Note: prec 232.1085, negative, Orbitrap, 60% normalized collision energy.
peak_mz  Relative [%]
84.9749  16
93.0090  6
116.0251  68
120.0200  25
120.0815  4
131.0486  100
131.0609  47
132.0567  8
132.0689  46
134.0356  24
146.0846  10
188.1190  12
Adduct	[M-H]-
Formula	C12H15N3O2
Smiles	CCC(C)n1ncc2c(C(=O)O)cc(C)nc21
